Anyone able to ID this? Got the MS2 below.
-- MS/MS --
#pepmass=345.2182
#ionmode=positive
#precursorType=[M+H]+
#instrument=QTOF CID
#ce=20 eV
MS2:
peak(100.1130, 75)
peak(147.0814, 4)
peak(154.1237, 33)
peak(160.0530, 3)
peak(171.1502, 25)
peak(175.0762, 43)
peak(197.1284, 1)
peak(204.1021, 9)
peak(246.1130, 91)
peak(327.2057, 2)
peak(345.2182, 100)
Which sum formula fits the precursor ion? C20H29N2O3+
From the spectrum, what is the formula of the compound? C20H28N2O3
Identify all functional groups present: amide, methoxy, benzene ring
Any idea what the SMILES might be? COc1ccccc1C1CC1C(=O)NCCC(=O)N1CCCCCC1
Substance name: N-[3-(azepan-1-yl)-3-oxopropyl]-2-(2-methoxyphenyl)cyclopropane-1-carboxamide
